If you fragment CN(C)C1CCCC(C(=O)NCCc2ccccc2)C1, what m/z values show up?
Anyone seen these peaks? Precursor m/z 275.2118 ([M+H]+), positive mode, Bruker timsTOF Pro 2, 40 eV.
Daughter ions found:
strong (>30%): 105.0702 [C8H9+]
medium (5-30%): 79.0548 [C6H7+] 81.0704 [C6H9+] 103.0546 [C8H7+] 148.0760 [C9H10NO+]
weak (<5%): 77.0390 [C6H5+] 122.0969 [C8H12N+] 130.0654 [C9H8N+] 230.1547 [C15H20NO+]
Ion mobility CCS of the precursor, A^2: 165.2
